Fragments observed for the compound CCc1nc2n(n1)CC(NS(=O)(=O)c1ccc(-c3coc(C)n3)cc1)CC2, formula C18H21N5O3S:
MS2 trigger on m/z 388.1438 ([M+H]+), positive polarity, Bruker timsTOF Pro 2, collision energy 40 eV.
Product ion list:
# mz;Relative;assignment
111.079;32;
124.087;25;C6H10N3+
136.087;6;C7H10N3+
137.089;4;
138.103;11;C7H12N3+
146.060;4;C9H8NO+
148.087;5;C8H10N3+
150.103;57;C8H12N3+
158.060;100;C10H8NO+
165.114;5;C8H13N4+
166.121;7;
174.055;20;
186.066;13;
206.027;4;C10H8NO2S+
222.022;17;C10H8NO3S+
388.143;29;C18H22N5O3S+
CCS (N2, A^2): 194.5
